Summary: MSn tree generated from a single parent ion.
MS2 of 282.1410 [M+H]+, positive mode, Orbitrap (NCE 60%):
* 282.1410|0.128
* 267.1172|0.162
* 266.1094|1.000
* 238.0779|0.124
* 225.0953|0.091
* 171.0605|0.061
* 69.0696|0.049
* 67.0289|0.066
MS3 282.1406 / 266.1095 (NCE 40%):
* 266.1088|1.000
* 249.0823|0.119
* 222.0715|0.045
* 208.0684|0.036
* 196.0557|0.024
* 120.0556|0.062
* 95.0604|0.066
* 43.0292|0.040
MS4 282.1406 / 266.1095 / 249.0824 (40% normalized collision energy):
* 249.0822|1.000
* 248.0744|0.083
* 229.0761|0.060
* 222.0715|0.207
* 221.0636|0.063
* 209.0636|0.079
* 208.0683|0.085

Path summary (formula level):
C17H17FN3+, minus CH4 gives C16H13FN3+, minus H3N gives C16H10FN2+
formula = C17H16FN3
smiles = Fc1ccc(-c2cc(C(C)C)nc(N)n2)c2ccccc12
